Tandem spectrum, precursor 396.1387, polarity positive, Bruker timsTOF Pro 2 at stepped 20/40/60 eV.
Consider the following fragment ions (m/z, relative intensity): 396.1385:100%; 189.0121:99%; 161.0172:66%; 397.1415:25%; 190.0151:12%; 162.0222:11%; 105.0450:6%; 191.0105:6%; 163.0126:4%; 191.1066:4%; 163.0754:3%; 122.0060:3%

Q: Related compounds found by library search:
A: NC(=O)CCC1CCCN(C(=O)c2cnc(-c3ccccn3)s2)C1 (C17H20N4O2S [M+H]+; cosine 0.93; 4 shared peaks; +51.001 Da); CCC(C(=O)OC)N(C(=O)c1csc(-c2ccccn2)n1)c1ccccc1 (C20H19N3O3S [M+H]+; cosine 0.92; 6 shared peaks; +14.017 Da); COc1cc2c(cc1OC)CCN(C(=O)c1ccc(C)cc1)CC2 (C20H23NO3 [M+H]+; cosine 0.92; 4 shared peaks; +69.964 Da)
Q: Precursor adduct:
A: [M+H]+
Q: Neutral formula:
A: C21H21N3O3S
Q: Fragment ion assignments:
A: 191.1066 C12H15O2+; 189.0121 C9H5N2OS+; 163.0754 C10H11O2+; 161.0172 C8H5N2S+
Q: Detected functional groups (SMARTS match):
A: amide; methoxy; benzene ring; pyridine; pyrrolidine; thiazole
Q: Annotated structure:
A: COc1cc(OC)cc(C2CCN(C(=O)c3cnc(-c4ccccn4)s3)C2)c1
